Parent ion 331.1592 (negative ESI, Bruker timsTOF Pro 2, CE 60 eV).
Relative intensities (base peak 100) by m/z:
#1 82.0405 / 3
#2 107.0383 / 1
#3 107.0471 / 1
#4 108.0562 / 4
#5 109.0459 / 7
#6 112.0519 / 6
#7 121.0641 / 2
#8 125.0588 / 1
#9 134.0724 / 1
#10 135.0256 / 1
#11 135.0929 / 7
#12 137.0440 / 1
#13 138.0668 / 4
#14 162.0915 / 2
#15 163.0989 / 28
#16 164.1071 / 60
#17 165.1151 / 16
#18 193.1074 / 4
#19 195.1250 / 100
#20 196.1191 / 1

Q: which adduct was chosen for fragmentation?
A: [M-H]-
Q: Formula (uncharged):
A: C17H21FN4O2
Q: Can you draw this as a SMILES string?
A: COCc1n[nH]c(C2CCCCN2C(=O)Cc2ccccc2F)n1
